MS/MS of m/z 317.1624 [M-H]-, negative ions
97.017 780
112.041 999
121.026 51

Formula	C16H22N4O3
Smiles	C1CCC(Cc2cc(NC(=O)c3cc(COC)on3)[nH]n2)CC1
Instrument	Bruker timsTOF Pro 2
Collision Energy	60 eV
Ccs	196.4
